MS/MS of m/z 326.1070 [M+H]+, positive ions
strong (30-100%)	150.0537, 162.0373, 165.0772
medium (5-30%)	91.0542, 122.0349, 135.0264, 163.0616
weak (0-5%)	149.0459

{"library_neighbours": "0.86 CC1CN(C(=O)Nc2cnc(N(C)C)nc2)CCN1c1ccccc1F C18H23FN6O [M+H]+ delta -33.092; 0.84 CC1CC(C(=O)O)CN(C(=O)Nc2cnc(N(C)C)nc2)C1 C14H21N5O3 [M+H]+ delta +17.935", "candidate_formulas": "C16H15N5OS (0.0 ppm), C17H21Cl2NO (-0.9 ppm), C13H16FN5O2S (-3.5 ppm), C9H18F3NO8 (+3.9 ppm), C18H16ClN3O (+4.7 ppm); 27 CHNOPSFCl formulas within 5 ppm", "formula": "C16H15N5OS", "smiles": "CN(C)c1ncc(NC(=O)c2nc(-c3ccccc3)cs2)cn1", "instrument": "Orbitrap ID-X", "collision_energy": "NCE 60%"}
